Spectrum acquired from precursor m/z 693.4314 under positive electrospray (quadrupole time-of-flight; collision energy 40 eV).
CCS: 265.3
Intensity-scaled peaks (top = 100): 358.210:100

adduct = [2M+Na]+
formula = C18H29N3O3
